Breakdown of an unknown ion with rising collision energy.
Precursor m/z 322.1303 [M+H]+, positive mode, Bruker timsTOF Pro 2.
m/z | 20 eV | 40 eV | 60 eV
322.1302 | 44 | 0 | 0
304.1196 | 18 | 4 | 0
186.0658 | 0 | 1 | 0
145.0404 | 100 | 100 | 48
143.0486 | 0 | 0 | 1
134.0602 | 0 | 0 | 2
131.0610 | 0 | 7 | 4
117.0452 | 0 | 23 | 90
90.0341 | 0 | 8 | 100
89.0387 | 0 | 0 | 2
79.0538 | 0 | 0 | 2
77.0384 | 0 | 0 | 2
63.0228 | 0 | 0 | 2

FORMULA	C17H15N5O2
SMILES	Cc1ccc(-c2n[nH]c(NC(=O)c3cccc4cn[nH]c34)c2C)o1
NAME	N-[4-methyl-3-(5-methylfuran-2-yl)-1H-pyrazol-5-yl]-1H-indazole-7-carboxamide
